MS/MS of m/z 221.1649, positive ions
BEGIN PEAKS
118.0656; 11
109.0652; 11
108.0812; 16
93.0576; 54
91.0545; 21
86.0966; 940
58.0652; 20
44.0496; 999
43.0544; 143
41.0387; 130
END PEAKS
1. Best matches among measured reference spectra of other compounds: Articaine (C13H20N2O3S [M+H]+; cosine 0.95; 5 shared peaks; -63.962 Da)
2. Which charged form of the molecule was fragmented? [M+H]+
3. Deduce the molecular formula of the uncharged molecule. C13H20N2O
4. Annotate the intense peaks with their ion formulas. 93.0576 C6H7N+; 86.0966 C5H12N+; 44.0496 C2H6N+; 43.0544 C3H7+; 41.0387 C3H5+
5. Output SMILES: c1(NC(=O)C(C)NCCC)ccccc1C
6. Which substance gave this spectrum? prilocaine
7. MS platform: Orbitrap ID-X
8. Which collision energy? 60% (normalized)
